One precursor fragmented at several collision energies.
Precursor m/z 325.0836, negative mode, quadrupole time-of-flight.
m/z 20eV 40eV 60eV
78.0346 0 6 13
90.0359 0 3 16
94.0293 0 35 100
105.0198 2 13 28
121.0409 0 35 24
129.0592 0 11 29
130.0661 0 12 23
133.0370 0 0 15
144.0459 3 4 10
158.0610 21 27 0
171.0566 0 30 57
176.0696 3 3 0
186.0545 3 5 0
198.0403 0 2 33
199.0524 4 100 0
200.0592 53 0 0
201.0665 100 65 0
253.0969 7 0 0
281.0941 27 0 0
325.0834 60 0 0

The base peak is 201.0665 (C11H9N2O2-) when the collision energy is low and 94.0293 (C5H4NO-) when it is high.
Name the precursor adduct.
[M-H]-
Fragment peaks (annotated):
281.0941 C16H13N2O3-; 201.0665 C11H9N2O2-; 200.0592 C11H8N2O2-; 199.0524 C11H7N2O2-; 171.0566 C10H7N2O-; 158.0610 C10H8NO-; 130.0661 C9H8N-; 129.0592 C9H7N-
Elemental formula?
C17H14N2O5
Putative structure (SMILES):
O=C(O)c1cccc(C(=O)N(Cc2ccco2)Cc2ccco2)n1
Name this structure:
6-{bis[(furan-2-yl)methyl]carbamoyl}pyridine-2-carboxylic acid
